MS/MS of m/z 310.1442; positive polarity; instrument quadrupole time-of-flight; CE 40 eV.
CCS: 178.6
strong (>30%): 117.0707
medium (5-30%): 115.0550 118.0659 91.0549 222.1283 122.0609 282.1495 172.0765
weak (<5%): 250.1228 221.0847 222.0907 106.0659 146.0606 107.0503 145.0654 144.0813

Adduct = [M+H]+
Formula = C19H19NO3
Smiles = O=C(O)CCc1ccc(NC(=O)C2(c3ccccc3)CC2)cc1
Name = 3-[4-(1-phenylcyclopropaneamido)phenyl]propanoic acid
